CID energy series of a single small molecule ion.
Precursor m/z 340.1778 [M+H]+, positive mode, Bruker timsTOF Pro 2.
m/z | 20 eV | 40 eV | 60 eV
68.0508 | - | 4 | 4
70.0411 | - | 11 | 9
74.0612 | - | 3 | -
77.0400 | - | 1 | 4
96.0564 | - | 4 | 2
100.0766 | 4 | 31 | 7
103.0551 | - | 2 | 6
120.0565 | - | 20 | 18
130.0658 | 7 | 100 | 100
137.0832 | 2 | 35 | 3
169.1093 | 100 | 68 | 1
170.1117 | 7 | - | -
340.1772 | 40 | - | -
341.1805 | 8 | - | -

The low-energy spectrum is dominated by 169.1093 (C7H13N4O+), the high-energy spectrum by 130.0658 (C9H8N+).
formula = C18H21N5O2
smiles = COC1CC(c2ncn[nH]2)N(C(=O)CCc2c[nH]c3ccccc23)C1
name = 3-(1H-indol-3-yl)-1-[(2S,4R)-4-methoxy-2-(1H-1,2,4-triazol-5-yl)pyrrolidin-1-yl]propan-1-one
